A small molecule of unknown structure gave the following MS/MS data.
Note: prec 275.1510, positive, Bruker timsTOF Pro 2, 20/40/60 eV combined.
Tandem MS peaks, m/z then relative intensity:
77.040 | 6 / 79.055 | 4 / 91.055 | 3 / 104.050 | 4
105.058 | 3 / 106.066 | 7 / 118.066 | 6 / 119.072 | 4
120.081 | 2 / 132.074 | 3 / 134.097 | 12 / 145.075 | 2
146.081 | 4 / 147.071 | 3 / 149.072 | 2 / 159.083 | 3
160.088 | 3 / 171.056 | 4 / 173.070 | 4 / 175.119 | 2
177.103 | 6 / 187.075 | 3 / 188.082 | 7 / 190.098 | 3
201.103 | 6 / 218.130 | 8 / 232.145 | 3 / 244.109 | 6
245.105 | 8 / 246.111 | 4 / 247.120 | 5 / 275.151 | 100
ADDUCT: [M+H]+
FORMULA: C14H18N4O2
GROUPS: aniline nitrogen; benzene ring; pyrimidine
SMILES: CCN(C)c1cccc(Nc2cc(=O)n(C)c(=O)[nH]2)c1
